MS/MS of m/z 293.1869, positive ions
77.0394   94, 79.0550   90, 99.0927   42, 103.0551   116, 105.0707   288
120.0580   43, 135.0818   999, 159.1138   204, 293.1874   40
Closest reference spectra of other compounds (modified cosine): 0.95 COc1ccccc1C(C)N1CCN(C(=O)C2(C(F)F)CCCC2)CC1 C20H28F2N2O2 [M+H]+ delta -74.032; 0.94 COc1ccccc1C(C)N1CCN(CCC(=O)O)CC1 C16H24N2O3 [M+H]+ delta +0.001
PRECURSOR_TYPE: [M+H]+
Monoisotopic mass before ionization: 292.1787
Possible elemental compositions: C9H24N8OS (+0.8 ppm), C16H24N2O3 (+3.2 ppm), C14H26F2N2S (+3.9 ppm), C10H25N6O2P (+6.7 ppm), C13H28N2O3S (-8.4 ppm); 14 CHNOPSFCl formulas within 10 ppm
Which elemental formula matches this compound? C16H24N2O3
Exercise: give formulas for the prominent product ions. 159.1138 C7H15N2O2+, 135.0818 C9H11O+, 105.0707 C8H9+, 103.0551 C8H7+, 77.0394 C6H5+
In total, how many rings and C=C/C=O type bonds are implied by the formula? 6
What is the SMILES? COC(=O)CN1CCN(C(C)c2ccccc2OC)CC1
Instrument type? Bruker timsTOF Pro 2
Which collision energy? stepped 20/40/60 eV
CCS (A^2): 167.5
